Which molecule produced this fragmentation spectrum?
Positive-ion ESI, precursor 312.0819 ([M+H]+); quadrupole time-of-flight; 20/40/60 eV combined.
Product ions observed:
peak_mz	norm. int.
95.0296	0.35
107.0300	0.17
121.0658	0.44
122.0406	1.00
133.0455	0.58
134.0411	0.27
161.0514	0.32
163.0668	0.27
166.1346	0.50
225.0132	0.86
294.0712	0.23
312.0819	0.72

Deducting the [M+H]+ adduct from the precursor gives 312.0819 - 1.0073 = 311.0746 Da.
61 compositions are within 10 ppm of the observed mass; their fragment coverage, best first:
C11H8F3N7O +1.2 ppm, 90%
C13H14FN3O3S +2.0 ppm, 90%
C8H9F4N7O2 -2.4 ppm, 90%
C13H12ClF2N5 -1.0 ppm, 85%
C11H16F2NO5P +3.9 ppm, 83%
Fragment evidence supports C13H14FN3O3S and C11H8F3N7O equally; accepted formula C13H14FN3O3S at +2.0 ppm with RDBE 8.
Going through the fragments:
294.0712 C13H13FN3O2S+, loss of water (H2O)
225.0132 C9H6FN2O2S+, loss of C4H9NO
163.0668 C9H8FN2+, loss of C4H7NO3S
161.0514 C9H6FN2+, loss of C4H9NO3S
95.0296 C6H4F+, loss of C7H11N3O3S
Annotation: C1CC(O)CN1S(=O)(=O)c1cnn(-c2ccccc2F)c1, C13H14FN3O3S
